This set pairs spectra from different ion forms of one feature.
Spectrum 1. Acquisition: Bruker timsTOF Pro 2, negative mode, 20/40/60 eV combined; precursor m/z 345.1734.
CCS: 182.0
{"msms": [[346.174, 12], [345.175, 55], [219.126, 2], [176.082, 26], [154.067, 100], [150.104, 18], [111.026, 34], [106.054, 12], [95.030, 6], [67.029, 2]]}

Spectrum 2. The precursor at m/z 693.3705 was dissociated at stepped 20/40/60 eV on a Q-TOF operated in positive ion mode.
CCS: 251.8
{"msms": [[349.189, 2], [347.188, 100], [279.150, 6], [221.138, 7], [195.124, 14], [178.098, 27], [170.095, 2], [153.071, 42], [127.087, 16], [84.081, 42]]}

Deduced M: 346.1807 from 345.1734 as [M-H]-; 346.1816 from 693.3705 as [2M+H]+.
{"formula": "C18H23FN4O2", "fragments": "from the [2M+H]+ precursor, 347.188 C18H24FN4O2+; 178.098 C9H12N3O+; 153.071 C9H10FO+; 127.087 C6H11N2O+; 84.081 C5H10N+", "name": "N-[1-(2-fluoro-6-methoxyphenyl)ethyl]-2-(1H-pyrazol-4-yl)piperidine-1-carboxamide", "smiles": "C1CCC(c2cn[nH]c2)N(C(=O)NC(C)c2c(F)cccc2OC)C1"}
